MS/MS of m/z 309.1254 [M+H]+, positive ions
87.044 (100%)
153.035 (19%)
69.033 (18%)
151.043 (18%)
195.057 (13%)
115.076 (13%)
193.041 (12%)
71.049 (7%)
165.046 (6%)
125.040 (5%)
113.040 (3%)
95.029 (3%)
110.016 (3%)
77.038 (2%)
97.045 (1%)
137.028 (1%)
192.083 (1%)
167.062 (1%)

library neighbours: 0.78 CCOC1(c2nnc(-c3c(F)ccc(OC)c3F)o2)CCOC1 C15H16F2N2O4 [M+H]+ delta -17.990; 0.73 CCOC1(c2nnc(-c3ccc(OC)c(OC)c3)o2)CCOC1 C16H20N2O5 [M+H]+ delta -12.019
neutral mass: 308.1172
candidate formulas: C15H17FN2O4 (+2.9 ppm), C13H22F2N2S2 (-3.6 ppm), C15H20ClF3O (+8.6 ppm); 44 CHNOPSFCl formulas within 10 ppm
formula: C15H17FN2O4
fragments: 195.057 C9H8FN2O2+; 87.044 C4H7O2+; 69.033 C4H5O+
smiles: CCOC1(c2nnc(-c3cccc(OC)c3F)o2)CCOC1
instrument: Bruker timsTOF Pro 2
collision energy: 40 eV
ccs: 169.7
